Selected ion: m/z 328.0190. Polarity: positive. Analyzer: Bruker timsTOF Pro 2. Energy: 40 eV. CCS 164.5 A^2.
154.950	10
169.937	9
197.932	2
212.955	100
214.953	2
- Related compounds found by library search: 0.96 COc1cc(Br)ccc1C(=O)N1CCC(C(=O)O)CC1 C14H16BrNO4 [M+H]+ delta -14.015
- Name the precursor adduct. [M+H]+
- Which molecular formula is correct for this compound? C13H14BrNO4
- Fragment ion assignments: 212.955 C8H6BrO2+, 169.937 C6H3BrO+, 154.950 C6H4Br+
- What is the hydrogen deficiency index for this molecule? 7
- Functional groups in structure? carboxylic acid; amide; methoxy; benzene ring; pyrrolidine; aryl bromide
- Structure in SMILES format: c1c(Br)ccc(C(=O)N2CCC(C(=O)O)C2)c1OC
